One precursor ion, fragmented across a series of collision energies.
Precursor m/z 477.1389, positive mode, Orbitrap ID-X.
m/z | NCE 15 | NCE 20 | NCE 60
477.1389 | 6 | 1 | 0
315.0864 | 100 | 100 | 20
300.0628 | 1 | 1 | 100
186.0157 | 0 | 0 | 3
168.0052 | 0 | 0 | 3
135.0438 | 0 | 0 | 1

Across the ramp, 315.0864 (C17H15O6+) is the base peak at the low end and 300.0628 (C16H12O6+) at the high end.
ADDUCT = [M+H]+
FRAGMENTS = 315.0864 C17H15O6+, 300.0628 C16H12O6+
FORMULA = C23H24O11
NAME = linaroside
SMILES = COc1ccc(-c2cc(=O)c3c(O)c(OC)c(OC4OC(CO)C(O)C(O)C4O)cc3o2)cc1
REPORTED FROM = Linaria sessilis, Linaria kokanica, Lantana camara, Linaria kurdica
